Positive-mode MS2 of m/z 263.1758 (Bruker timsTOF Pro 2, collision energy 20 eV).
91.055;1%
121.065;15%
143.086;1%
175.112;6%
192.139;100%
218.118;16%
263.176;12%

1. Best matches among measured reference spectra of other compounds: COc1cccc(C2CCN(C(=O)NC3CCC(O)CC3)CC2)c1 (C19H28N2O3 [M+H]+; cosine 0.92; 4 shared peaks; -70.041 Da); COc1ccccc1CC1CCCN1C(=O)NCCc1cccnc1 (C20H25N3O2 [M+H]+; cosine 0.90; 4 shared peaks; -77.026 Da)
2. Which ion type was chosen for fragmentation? [M+H]+
3. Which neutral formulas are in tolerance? C15H22N2O2 (+1.5 ppm), C12H23FN2O3 (-2.9 ppm), C14H27ClO2 (-5.5 ppm); 7 CHNOPSFCl formulas within 10 ppm
4. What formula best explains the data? C15H22N2O2
5. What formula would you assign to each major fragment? 218.118 C13H16NO2+, 192.139 C12H18NO+, 175.112 C12H15O+, 121.065 C8H9O+
6. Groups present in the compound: methoxy, urea, benzene ring, pyrrolidine
7. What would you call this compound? N-ethyl-2-[(2-methoxyphenyl)methyl]pyrrolidine-1-carboxamide
8. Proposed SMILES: CCNC(=O)N1CCCC1Cc1ccccc1OC
